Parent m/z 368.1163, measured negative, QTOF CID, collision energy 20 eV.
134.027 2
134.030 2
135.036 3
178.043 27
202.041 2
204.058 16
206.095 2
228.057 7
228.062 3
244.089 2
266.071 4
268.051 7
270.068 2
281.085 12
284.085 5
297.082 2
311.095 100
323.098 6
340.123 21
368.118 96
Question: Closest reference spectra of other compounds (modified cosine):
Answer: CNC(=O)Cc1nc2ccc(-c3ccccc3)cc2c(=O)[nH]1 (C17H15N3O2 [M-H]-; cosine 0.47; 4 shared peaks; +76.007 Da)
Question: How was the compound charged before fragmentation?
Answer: [M-H]-
Question: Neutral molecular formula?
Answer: C18H16FN5O3
Question: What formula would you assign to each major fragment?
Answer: 340.123 C17H15FN5O2-, 311.095 C16H12FN4O2-, 281.085 C15H10FN4O-, 204.058 C10H7FN3O-, 178.043 C8H5FN3O-
Question: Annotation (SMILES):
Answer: CNC(=O)c1ncoc1C1C2CC1N(C(=O)c1cc(F)cc3[nH]cnc13)C2
